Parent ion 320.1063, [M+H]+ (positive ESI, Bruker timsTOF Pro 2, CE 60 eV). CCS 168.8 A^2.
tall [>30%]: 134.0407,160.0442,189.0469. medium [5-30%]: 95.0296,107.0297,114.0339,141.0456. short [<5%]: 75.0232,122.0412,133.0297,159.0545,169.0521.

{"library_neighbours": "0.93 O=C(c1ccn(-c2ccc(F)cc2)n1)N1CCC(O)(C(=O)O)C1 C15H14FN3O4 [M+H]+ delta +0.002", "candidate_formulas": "C15H14FN3O4 (+6.9 ppm), C15H17F4NS (-8.6 ppm), C12H18ClF4NO2 (+8.8 ppm); 60 CHNOPSFCl formulas within 10 ppm", "formula": "C15H14FN3O4", "rdbe": "10", "groups": "carboxylic acid, amide, benzene ring, morpholine, pyrazole, aryl fluoride", "smiles": "O=C(O)C1CN(C(=O)c2ccn(-c3ccccc3F)n2)CCO1"}
